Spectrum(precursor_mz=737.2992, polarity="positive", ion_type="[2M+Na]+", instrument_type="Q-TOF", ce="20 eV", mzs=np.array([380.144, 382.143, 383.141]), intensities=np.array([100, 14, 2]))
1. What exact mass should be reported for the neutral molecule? 357.1545
2. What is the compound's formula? C16H27N3O2S2
